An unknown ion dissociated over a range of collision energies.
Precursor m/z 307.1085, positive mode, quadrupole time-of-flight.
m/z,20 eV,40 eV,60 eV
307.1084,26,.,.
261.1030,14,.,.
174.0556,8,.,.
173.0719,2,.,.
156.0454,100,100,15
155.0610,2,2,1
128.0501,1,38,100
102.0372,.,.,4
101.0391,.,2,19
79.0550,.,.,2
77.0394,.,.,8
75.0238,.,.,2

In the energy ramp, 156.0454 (C10H6NO+) starts as the base peak and 128.0501 (C9H6N+) ends as it.
{"adduct": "[M+H]+", "fragments": "261.1030 C17H13N2O+, 156.0454 C10H6NO+, 128.0501 C9H6N+, 101.0391 C8H5+", "formula": "C18H14N2O3", "smiles": "O=C(NC(C(=O)O)c1ccccc1)c1cccc2cccnc12"}
